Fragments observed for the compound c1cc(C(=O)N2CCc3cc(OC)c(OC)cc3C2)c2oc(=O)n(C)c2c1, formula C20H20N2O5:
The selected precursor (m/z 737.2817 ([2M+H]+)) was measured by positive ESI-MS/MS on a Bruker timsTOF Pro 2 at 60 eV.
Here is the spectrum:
| m/z | intensity | Ion |
| :--- | :--- | :--- |
| 165.092 | 7 | C10H13O2+ |
| 176.035 | 100 | C9H6NO3+ |
| 176.108 | 10 | C11H14NO+ |
| 177.092 | 2 | C11H13O2+ |
| 295.144 | 4 | C18H19N2O2+ |
| 333.145 | 4 |  |
| 353.113 | 7 | C19H17N2O5+ |
| 369.146 | 85 | C20H21N2O5+ |
Ion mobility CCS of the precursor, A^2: 256.6
